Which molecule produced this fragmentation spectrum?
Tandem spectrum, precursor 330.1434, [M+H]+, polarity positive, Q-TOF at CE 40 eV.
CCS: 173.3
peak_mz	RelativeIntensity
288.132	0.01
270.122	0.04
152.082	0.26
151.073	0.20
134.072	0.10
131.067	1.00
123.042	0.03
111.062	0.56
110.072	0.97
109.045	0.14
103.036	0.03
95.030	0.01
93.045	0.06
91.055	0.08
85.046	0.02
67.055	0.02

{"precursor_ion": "C15H19F3N3O2+", "formula": "C15H18F3N3O2", "rdbe": "7", "smiles": "CC(=O)Nc1cccnc1NC(=O)C1CCCC(C(F)(F)F)C1"}
